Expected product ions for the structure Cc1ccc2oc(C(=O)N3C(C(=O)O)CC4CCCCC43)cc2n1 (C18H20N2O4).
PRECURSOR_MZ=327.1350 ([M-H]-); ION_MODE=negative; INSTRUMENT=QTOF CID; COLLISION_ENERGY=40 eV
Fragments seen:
132.0459/100 <C8H6NO->
283.1440/8 <C17H19N2O2->
255.1518/5 <C16H19N2O->
162.0925/4 <C10H12NO->
